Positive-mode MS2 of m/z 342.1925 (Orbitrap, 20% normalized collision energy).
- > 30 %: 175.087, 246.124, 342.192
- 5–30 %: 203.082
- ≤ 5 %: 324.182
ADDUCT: [M+H]+
FORMULA: C18H23N5O2
SMILES: N(CCn1nc(C)cc1C)C(=O)CN1CCN(c2ccccc2)C1=O
